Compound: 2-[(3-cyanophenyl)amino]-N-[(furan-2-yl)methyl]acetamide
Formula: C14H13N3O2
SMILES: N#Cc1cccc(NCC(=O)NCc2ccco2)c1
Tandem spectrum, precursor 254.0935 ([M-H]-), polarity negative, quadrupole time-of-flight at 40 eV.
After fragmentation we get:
| m/z | rel. int. | ion |
|---|---|---|
| 66.0336 | 3 | C4H4N- |
| 67.0186 | 15 | C4H3O- |
| 69.0345 | 13 | C4H5O- |
| 78.0346 | 12 | C5H4N- |
| 94.0297 | 26 | C5H4NO- |
| 96.0459 | 88 | C5H6NO- |
| 102.0346 | 100 | C7H4N- |
| 117.0463 | 76 | C7H5N2- |
| 129.0458 | 5 | C8H5N2- |
| 131.0602 | 7 | C8H7N2- |
| 141.0457 | 7 | C9H5N2- |
